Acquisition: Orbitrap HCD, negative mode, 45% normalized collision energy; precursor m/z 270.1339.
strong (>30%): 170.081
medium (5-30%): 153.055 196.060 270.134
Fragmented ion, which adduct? [M-H]-. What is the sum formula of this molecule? C13H21NO5. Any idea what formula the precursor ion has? C13H20NO5-. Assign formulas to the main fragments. 196.060 C9H10NO4-; 170.081 C8H12NO3-; 153.055 C8H9O3-. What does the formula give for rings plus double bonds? 4. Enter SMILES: C12CCC(CC1O)N(C(=O)OC(C)(C)C)C2C(=O)O.
